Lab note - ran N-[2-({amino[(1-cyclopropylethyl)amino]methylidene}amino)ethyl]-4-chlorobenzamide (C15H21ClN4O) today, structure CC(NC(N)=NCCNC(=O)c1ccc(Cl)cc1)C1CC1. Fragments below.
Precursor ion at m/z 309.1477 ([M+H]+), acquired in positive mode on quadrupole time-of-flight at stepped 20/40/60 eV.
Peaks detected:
peaks = [(111.000,27,"C6H4Cl+"),(128.119,4,"C6H14N3+"),(138.996,82,"C7H4ClO+"),(182.038,100,"C9H9ClNO+"),(199.065,13),(224.059,18,"C10H11ClN3O+"),(241.086,43,"C10H14ClN4O+"),(292.122,6,"C15H19ClN3O+"),(309.148,88,"C15H22ClN4O+")]
CCS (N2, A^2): 179.6
